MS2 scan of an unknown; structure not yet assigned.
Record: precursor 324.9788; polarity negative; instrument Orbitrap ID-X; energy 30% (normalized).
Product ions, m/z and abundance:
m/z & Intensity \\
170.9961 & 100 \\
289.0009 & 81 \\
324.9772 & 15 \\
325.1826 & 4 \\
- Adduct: [M-H]-
- Theoretical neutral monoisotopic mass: 325.9861
- What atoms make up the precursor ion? C13H7Cl2N2O4-
- Assigned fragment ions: 289.0009 C13H6ClN2O4-, 170.9961 C6H4ClN2O2-
- Fragment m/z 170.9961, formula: C6H4ClN2O2-
- Losses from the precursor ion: ClH (hydrogen chloride) to 289.0009
- What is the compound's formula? C13H8Cl2N2O4
- RDBE: 10
- Chemical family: Anilides
- What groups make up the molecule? amide, phenol, nitro, benzene ring, aryl chloride
- Structure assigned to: niclosamide
- Structure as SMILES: O=C(Nc1ccc([N+](=O)[O-])cc1Cl)c1cc(Cl)ccc1O
